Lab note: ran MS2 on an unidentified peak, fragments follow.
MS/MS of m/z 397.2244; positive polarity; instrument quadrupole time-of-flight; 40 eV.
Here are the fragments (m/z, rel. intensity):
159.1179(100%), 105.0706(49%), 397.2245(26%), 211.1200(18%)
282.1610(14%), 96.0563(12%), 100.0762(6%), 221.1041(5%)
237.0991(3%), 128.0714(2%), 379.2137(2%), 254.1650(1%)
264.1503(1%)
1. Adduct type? [M+H]+
2. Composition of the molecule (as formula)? C22H28N4O3
3. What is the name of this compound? 1-(3-methylphenyl)-N-{1-[2-(morpholin-4-yl)-2-oxoethyl]-1H-pyrazol-3-yl}cyclopentane-1-carboxamide
4. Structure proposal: Cc1cccc(C2(C(=O)Nc3ccn(CC(=O)N4CCOCC4)n3)CCCC2)c1
